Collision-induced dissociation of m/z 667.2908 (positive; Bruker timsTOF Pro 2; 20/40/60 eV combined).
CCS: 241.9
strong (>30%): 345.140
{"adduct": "[2M+Na]+", "neutral_mass": "322.1504", "formula": "C14H21F3N2O3"}
